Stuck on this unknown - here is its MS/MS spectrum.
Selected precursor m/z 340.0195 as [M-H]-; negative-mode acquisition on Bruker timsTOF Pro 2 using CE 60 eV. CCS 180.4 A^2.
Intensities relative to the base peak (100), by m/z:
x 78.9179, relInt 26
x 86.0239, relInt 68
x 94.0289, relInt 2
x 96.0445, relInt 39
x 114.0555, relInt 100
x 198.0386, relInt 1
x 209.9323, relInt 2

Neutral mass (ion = [M-H]-): 340.0195 + 1.0073 = 341.0268 Da.
Elemental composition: C14H16BrNO4, +1.5 ppm, RDBE 7.
Proposed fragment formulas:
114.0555 C5H8NO2-, loss of C9H7BrO2
96.0445 C5H6NO-, loss of C9H9BrO3
86.0239 C3H4NO2-, loss of C11H11BrO2
78.9179 Br-, loss of C14H15NO4; bromide
Structural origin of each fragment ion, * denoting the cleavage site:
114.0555 *NC1(C(=O)O)CCC1
Assigned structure COc1ccc(Br)c(CC(=O)NC2(C(=O)O)CCC2)c1; molecular formula C14H16BrNO4.
